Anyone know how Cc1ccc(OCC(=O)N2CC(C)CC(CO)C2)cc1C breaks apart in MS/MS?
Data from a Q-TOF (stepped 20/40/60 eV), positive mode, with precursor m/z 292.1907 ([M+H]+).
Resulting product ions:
+++ (>30%): [140.107 [C8H14NO+], 292.192 [C17H26NO3+]]
++ (5-30%): [79.055 [C6H7+], 98.097 [C6H12N+], 105.070 [C8H9+], 112.112 [C7H14N+], 114.092 [C6H12NO+], 130.123 [C7H16NO+], 135.081 [C9H11O+], 142.123 [C8H16NO+], 170.118 [C9H16NO2+]]
CCS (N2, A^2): 175.7
